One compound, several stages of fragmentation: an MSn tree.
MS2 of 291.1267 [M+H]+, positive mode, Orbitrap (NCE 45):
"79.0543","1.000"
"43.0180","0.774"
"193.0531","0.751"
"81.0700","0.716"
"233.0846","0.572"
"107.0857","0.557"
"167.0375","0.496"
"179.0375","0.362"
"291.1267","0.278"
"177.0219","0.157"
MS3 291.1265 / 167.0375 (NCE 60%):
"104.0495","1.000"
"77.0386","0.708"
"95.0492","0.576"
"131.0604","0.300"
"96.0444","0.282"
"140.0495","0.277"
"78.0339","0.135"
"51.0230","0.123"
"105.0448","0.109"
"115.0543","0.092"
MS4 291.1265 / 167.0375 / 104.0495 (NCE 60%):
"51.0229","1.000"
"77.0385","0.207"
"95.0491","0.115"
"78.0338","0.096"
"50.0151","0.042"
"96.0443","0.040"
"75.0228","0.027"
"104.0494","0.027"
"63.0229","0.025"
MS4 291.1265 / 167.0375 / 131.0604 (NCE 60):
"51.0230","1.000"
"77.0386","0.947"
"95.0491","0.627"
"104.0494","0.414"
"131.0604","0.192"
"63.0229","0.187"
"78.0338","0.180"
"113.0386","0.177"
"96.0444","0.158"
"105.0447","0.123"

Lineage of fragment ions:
C16H20ClN2O+, minus C8H12O gives C8H8ClN2+, minus CH2ClN gives C7H6N+
C16H20ClN2O+, minus C8H12O gives C8H8ClN2+, minus ClH gives C8H7N2+
Which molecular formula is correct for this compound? C16H19ClN2O. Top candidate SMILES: Cc1c(N2C3CCC2CC(C)(O)C3)ccc(C#N)c1Cl.
